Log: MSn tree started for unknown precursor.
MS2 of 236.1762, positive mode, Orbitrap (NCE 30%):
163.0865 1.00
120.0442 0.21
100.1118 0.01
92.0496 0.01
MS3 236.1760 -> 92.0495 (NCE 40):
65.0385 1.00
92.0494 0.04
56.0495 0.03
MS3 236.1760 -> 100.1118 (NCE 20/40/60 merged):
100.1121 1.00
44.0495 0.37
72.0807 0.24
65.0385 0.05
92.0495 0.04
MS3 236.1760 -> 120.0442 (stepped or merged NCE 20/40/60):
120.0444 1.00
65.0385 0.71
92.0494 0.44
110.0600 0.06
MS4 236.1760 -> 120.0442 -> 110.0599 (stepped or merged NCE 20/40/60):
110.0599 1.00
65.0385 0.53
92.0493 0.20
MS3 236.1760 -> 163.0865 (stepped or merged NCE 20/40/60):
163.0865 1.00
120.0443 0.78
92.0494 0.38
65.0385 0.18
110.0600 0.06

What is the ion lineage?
C13H22N3O+ -(C7H16N2O)-> C6H6N+
C13H22N3O+ -(C7H8N2O)-> C6H14N+
C13H22N3O+ -(C6H16N2)-> C7H6NO+
C13H22N3O+ -(C4H11N)-> C9H11N2O+
Ion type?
[M+H]+
Which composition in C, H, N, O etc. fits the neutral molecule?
C13H21N3O
To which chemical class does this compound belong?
Benzoic acids and derivatives
What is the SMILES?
CCN(CC)CCNC(=O)c1ccc(N)cc1
Compound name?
Procainamide
